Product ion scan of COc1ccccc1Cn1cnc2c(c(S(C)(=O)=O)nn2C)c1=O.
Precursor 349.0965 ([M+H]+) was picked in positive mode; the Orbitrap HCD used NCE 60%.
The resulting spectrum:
strong (>30%): 91.0539
medium (5-30%): 93.0695 109.0644 119.0600 121.0645
weak (<5%): 65.0383 107.0488
